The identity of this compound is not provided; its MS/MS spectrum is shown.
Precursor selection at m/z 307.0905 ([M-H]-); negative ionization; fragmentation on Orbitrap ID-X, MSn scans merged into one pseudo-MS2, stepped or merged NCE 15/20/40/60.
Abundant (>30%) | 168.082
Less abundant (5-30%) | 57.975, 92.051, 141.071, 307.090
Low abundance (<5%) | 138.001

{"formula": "C18H16N2OS", "smiles": "S=C(NCc1ccco1)Nc1ccc(-c2ccccc2)cc1"}
